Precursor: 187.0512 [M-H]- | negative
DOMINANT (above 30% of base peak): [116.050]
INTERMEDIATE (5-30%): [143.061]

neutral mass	188.0586
candidate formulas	C10H8N2O2 (-0.5 ppm), C7H12ClF3 (+2.7 ppm), C5H9ClN6 (+4.0 ppm)
formula	C10H8N2O2
precursor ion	C10H7N2O2-
fragments	143.061 C9H7N2-
class	Azoles
groups	carboxylic acid; benzene ring; pyrazole
smiles	O=C(O)c1ccnn1-c1ccccc1
instrument	Orbitrap ID-X
collision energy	NCE 20%
